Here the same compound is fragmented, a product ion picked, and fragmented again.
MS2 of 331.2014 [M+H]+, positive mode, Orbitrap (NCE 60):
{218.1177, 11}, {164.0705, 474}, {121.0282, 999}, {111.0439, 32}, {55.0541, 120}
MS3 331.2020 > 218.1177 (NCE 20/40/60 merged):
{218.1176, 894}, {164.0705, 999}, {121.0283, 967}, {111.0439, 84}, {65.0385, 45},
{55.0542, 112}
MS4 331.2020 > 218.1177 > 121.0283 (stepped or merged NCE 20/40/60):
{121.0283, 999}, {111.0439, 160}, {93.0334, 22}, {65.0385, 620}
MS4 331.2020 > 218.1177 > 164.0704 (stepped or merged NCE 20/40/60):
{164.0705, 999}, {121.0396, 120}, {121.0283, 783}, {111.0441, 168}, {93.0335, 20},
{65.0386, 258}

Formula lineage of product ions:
C19H27N2O3+ -(C6H11NO)-> C13H16NO2+ -(C6H11N)-> C7H5O2+
C19H27N2O3+ -(C6H11NO)-> C13H16NO2+ -(C4H6)-> C9H10NO2+
Formula: C19H26N2O3
Smiles: CC(C)CC1C(=O)NCCN1C(=O)c1ccc(OCC2CC2)cc1
